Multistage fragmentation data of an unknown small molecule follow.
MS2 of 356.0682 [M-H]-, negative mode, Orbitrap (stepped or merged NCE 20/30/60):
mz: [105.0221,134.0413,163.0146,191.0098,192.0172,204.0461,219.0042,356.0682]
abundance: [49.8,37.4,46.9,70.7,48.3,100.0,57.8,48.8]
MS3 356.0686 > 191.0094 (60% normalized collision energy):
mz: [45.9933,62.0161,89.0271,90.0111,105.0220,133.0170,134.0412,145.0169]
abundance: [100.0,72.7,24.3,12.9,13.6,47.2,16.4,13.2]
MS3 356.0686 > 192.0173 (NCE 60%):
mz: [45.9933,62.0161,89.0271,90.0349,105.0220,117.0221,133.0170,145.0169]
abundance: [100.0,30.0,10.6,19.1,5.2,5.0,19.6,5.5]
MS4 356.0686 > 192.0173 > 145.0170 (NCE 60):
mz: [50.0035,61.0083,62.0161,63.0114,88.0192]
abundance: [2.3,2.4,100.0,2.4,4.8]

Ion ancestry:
C17H11FN3O5- -(C9H8FNO)-> C8H3N2O4-
C17H11FN3O5- -(C9H7FNO)-> C8H4N2O4- -(HNO2)-> C8H3NO2-
FORMULA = C17H12FN3O5
SMILES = O=C(Cn1c(=O)oc2cc([N+](=O)[O-])ccc21)N1CCc2ccc(F)cc21
